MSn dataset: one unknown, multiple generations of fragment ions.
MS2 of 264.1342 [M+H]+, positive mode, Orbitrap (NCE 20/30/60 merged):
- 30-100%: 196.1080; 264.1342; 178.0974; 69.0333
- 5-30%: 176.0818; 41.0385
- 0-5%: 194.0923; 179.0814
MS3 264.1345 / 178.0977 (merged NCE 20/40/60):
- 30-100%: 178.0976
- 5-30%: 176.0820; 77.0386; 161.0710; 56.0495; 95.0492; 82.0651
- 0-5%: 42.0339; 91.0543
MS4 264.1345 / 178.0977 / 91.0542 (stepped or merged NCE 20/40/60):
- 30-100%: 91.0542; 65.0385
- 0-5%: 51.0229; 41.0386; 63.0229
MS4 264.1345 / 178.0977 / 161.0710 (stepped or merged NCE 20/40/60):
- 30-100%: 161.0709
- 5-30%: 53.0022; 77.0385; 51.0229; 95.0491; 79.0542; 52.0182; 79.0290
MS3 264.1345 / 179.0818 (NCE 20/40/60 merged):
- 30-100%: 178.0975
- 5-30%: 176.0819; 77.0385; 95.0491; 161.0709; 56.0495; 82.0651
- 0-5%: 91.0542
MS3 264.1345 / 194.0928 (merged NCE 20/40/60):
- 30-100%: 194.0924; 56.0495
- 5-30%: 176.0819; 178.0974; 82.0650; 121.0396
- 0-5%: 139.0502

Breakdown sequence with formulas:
C13H18N3O3+, minus C4H6O2 gives C9H12N3O+, minus H3N gives C9H9N2O+
C13H18N3O3+, minus C4H7NO gives C9H11N2O2+
C13H18N3O3+, minus C4H6O gives C9H12N3O2+
{"formula": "C13H17N3O3", "smiles": "c1c(C(=O)O)n[nH]c1C1CCN(C(=O)C2CC2)CC1"}
